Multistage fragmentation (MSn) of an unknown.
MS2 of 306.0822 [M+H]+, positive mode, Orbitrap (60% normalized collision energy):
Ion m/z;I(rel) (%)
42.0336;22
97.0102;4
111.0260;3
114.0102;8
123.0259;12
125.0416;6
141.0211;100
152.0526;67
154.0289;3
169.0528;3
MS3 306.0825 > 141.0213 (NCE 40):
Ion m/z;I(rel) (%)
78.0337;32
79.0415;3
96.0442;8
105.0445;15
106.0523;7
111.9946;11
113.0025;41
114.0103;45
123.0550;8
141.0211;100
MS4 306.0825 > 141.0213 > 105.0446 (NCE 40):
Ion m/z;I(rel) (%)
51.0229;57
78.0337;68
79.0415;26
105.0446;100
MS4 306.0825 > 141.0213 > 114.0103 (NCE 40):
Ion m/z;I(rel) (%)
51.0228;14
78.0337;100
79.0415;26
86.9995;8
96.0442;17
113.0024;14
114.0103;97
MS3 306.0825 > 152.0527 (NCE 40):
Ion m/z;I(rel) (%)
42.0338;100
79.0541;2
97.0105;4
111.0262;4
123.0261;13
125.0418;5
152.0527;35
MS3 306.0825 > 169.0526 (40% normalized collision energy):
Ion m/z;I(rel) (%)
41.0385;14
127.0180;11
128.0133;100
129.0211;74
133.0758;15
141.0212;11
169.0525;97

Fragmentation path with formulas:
C15H17ClN3S+ -(C9H11NS)-> C6H6ClN2+ -(ClH)-> C6H5N2+
C15H17ClN3S+ -(C9H11NS)-> C6H6ClN2+ -(CHN)-> C5H5ClN+
C15H17ClN3S+ -(C7H7ClN2)-> C8H10NS+
C15H17ClN3S+ -(C7H7NS)-> C8H10ClN2+
formula	C15H16ClN3S
smiles	Clc1cnccc1N1CC(N2CCc3sccc3C2)C1
